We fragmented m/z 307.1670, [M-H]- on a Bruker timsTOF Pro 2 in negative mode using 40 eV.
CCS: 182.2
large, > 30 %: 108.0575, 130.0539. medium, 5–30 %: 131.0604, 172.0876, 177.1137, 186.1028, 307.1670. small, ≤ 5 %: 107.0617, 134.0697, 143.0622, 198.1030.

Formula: C17H20N6
Smiles: Cc1cc(N2CCN(Cc3nc4ccccc4[nH]3)CC2)ncn1
